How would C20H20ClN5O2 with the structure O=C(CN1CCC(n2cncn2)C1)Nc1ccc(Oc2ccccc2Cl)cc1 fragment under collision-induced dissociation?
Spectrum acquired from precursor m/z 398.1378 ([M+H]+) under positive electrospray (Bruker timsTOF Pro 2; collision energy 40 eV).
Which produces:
strong (>30%): 82.066
medium (5-30%): 151.098 272.084
weak (<5%): 232.053 329.105
Ion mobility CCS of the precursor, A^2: 203.6
